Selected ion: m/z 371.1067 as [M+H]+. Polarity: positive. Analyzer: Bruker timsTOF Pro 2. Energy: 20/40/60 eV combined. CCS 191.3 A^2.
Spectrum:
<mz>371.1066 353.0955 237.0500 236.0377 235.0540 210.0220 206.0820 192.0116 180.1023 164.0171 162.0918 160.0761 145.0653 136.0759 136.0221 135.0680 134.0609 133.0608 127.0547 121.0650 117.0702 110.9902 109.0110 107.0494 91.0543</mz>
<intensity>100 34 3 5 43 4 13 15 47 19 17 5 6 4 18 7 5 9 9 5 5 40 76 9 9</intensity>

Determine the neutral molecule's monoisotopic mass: 370.0987. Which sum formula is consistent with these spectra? C19H18N2O4S. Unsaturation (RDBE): 12. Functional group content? amide; phenol; benzene ring; morpholine; thiophene. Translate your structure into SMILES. O=C(Cc1coc(-c2cccs2)n1)N1CCOC(c2cccc(O)c2)C1. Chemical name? 1-[2-(3-hydroxyphenyl)morpholin-4-yl]-2-[2-(thiophen-2-yl)-1,3-oxazol-4-yl]ethan-1-one.
